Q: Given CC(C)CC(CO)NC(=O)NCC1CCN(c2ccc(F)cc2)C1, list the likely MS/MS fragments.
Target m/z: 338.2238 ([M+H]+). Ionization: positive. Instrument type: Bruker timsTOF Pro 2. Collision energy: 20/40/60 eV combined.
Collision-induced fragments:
strong (>30%): 221.1092 [C12H14FN2O+] 178.1032 [C11H13FN+] 176.0876 [C11H11FN+] 118.1230 [C6H16NO+]
medium (5-30%): 338.2241 [C18H29FN3O2+] 124.0561 [C7H7FN+] 122.0404 [C7H5FN+] 195.1296 [C11H16FN2+]
CCS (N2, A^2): 183.7
